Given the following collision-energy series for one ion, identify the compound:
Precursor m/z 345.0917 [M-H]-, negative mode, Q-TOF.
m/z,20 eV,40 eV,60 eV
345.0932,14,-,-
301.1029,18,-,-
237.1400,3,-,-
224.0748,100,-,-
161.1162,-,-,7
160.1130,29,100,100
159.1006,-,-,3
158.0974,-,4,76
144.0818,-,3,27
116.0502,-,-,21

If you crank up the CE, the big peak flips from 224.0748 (C11H14NO2S-) to 160.1130 (C11H14N-).
Fragments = 301.1029 C16H17N2O2S-; 224.0748 C11H14NO2S-; 160.1130 C11H14N-; 158.0974 C11H12N-; 144.0818 C10H10N-; 116.0502 C8H6N-
Formula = C17H18N2O4S
Smiles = CC(C)C1CN(S(=O)(=O)c2cc(C(=O)O)ccn2)c2ccccc21
